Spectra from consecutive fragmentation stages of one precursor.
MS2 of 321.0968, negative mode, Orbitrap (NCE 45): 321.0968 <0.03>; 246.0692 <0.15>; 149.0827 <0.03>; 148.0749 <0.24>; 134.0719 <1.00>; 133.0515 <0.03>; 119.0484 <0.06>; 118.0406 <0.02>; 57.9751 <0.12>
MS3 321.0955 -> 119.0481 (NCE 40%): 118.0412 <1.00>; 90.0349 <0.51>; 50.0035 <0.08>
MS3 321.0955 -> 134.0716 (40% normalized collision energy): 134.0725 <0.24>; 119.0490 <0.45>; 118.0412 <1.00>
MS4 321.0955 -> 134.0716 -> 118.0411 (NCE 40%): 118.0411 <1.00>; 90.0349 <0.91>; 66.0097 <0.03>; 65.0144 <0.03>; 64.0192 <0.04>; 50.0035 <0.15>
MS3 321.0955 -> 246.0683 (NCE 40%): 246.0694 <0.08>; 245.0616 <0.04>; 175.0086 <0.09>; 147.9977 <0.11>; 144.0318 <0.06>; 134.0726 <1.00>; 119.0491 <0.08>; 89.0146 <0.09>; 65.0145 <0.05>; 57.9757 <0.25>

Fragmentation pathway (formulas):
C13H17N6S2- -(C3H7S)-> C10H10N6S-
Question: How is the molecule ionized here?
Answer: [M-H]-
Question: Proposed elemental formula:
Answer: C13H18N6S2
Question: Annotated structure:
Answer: CC(C)c1cc(-c2nn3c(CSCCC)nnc3s2)n[nH]1
